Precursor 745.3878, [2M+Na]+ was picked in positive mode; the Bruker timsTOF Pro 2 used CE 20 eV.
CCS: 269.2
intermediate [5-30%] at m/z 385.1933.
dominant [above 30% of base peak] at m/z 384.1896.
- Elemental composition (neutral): C19H27N3O4
- Give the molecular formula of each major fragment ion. 384.1896 C19H27N3NaO4+
